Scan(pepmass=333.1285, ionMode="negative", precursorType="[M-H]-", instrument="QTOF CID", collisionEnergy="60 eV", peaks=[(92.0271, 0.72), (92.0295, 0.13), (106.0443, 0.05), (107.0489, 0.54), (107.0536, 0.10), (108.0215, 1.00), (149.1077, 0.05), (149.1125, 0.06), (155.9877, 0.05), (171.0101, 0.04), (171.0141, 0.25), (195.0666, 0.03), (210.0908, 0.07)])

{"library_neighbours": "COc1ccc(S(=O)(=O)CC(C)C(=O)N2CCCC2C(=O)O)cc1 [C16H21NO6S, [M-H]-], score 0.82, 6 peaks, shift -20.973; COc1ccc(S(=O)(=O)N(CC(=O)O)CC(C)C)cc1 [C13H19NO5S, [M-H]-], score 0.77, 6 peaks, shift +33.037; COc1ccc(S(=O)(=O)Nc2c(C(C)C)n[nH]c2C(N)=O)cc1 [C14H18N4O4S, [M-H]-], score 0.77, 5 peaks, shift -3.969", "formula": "C17H22N2O3S", "fragments": "155.9877 C6H4O3S-; 149.1077 C9H13N2-; 107.0489 C7H7O-; 92.0271 C6H4O-", "smiles": "COc1ccc(S(=O)(=O)Nc2cc(CN(C)C)ccc2C)cc1"}
